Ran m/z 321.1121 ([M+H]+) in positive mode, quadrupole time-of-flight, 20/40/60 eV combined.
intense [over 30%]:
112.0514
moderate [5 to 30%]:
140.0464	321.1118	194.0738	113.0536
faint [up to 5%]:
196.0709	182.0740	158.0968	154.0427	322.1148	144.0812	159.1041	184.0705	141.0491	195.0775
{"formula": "C15H17ClN4O2", "smiles": "Cc1ccc(Cl)c2c1CCCN2C(=O)Cn1ncn(C)c1=O"}
